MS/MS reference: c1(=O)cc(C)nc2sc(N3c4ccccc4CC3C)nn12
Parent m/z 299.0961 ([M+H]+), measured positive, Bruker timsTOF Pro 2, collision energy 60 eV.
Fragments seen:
157.0762/13
143.0635/33
140.0499/15
132.0805/12 C9H10N+
130.0656/38 C9H8N+
117.0576/100 C8H7N+
116.0525/23
115.0540/27 C9H7+
91.0544/76 C7H7+
90.0462/15 C7H6+
89.0393/15 C7H5+
77.0390/12 C6H5+
